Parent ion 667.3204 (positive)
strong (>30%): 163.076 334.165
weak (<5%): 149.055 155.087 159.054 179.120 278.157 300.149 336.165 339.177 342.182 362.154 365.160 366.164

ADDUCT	[2M+H]+
FORMULA	C18H23NO5
NAME	(3aS,7aS)-2-(4-methoxy-3,5-dimethylbenzoyl)-octahydropyrano[3,4-c]pyrrole-7a-carboxylic acid
SMILES	COc1c(C)cc(C(=O)N2CC3COCCC3(C(=O)O)C2)cc1C
INSTRUMENT	Bruker timsTOF Pro 2
COLLISION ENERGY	20/40/60 eV combined
CCS	256.6
